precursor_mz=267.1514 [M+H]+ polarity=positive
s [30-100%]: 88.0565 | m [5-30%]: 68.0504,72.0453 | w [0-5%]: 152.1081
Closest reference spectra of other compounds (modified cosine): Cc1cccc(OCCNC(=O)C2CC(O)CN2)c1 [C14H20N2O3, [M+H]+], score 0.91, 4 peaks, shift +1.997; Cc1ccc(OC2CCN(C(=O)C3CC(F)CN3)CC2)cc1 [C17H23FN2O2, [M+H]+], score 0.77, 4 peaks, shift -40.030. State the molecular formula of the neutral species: C14H19FN2O2. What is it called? (2R,4S)-4-fluoro-N-[2-(2-methylphenoxy)ethyl]pyrrolidine-2-carboxamide. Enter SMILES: O=C(NCCOc1ccccc1C)C1CC(F)CN1. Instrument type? Bruker timsTOF Pro 2. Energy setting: 40 eV. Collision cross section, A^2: 157.2.
